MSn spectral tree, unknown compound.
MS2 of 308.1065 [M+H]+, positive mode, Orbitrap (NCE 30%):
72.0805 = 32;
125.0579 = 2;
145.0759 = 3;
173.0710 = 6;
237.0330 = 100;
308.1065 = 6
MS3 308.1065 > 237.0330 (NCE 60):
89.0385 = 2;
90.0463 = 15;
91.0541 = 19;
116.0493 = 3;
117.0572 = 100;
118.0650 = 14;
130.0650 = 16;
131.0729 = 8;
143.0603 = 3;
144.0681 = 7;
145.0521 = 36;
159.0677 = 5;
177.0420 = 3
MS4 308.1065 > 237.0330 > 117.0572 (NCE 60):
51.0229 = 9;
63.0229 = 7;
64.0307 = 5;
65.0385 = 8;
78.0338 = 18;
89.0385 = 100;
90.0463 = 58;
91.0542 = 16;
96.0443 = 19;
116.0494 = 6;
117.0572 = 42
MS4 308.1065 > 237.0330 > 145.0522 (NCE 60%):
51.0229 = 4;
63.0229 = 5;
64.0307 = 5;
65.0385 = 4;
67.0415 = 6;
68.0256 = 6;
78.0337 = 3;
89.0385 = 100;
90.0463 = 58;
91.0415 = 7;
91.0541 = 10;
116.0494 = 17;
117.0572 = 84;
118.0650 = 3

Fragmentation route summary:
C14H18N3O3S+ -(C4H9N)-> C10H9N2O3S+ -(C2H2NO3S)-> C8H7N+
C14H18N3O3S+ -(C4H9N)-> C10H9N2O3S+ -(CH2NO2S)-> C9H7NO+
Q: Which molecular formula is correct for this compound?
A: C14H17N3O3S
Q: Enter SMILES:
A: O=S(=O)(NCc1ccc(-c2ccco2)nc1)N1CCCC1
